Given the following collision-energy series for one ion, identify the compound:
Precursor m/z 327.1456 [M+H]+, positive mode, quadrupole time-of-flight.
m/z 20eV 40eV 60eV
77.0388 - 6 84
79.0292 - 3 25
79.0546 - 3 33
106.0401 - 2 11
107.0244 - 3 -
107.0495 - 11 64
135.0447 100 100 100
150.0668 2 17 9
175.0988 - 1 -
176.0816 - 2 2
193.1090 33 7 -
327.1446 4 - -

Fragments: 193.1090 C9H13N4O+; 150.0668 C7H8N3O+; 135.0447 C8H7O2+; 107.0495 C7H7O+; 106.0401 C5H4N3+; 79.0546 C6H7+; 79.0292 C4H3N2+; 77.0388 C6H5+
Formula: C17H18N4O3
Smiles: Cc1ccc(C(=O)N2CCN(C(=O)c3cnccn3)CC2)c(O)c1
